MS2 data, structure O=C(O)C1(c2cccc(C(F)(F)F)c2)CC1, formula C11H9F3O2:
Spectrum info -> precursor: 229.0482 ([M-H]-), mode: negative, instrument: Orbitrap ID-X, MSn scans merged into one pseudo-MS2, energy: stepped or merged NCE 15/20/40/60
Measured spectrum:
| m/z | rel. int. |
|---|---|
| 229.047 | 16 |
| 187.037 | 100 |
| 185.058 | 57 |
| 169.027 | 16 |
| 167.031 | 7 |
| 161.022 | 18 |
| 145.027 | 9 |
| 99.024 | 4 |
